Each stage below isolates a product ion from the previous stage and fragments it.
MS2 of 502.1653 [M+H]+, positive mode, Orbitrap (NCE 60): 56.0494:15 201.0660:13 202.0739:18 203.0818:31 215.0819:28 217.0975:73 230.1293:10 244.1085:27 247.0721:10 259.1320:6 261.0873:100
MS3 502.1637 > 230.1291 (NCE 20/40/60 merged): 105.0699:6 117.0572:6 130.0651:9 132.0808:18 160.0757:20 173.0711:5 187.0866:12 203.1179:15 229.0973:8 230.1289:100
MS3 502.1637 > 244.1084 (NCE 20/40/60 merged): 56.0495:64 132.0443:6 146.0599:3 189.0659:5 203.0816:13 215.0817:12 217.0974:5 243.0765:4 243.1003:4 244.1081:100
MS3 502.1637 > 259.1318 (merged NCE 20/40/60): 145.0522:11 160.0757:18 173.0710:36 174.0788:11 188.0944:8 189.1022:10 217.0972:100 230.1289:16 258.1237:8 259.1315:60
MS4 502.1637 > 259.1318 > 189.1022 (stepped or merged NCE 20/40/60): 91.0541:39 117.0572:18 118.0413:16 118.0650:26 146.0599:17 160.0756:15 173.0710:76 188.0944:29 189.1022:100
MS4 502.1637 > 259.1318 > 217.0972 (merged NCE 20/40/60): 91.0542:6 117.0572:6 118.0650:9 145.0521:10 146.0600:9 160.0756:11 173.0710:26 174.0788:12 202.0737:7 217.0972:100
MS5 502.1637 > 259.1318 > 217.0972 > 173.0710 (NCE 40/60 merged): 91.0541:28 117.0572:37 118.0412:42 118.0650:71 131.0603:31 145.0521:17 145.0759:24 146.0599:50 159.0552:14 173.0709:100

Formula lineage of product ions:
C24H28N3O7S+ -(C11H12O6S)-> C13H16N3O+
C24H28N3O7S+ -(C11H14O5S)-> C13H14N3O2+
{"formula": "C24H27N3O7S", "name": "Asapiprant", "smiles": "CC(C)Oc1ccc(S(=O)(=O)N2CCN(c3ccc(-c4ncco4)c(OCC(=O)O)c3)CC2)cc1"}
